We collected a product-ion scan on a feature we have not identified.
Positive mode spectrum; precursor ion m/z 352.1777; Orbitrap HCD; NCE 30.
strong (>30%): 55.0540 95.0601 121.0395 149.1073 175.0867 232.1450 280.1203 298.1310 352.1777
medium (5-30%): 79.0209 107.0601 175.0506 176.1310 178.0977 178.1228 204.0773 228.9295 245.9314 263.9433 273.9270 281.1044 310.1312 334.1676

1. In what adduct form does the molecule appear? [M+H]+
2. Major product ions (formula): 298.1310 C15H16N5O2+, 175.0867 C10H11N2O+, 149.1073 C9H13N2+, 121.0395 C6H5N2O+, 95.0601 C5H7N2+
3. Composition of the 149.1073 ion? C9H13N2+
4. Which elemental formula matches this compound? C19H21N5O2
5. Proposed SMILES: Cc1ccc(-c2[nH]nc(NC(=O)c3ccc(NCC4CC4)nc3)c2C)o1
6. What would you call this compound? 6-[(cyclopropylmethyl)amino]-N-[4-methyl-3-(5-methylfuran-2-yl)-1H-pyrazol-5-yl]pyridine-3-carboxamide
